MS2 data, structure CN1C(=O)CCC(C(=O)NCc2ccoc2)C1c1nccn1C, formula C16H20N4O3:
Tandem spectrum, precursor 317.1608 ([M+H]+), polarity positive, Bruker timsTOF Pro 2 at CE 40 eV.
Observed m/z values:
MZ	81.034	83.061	95.061	112.076	121.077	133.077	135.092	161.073	163.087	189.066	194.130	220.110
Intensity	0.25	0.12	0.12	0.26	0.45	0.31	0.48	0.46	1.00	0.52	0.13	0.21
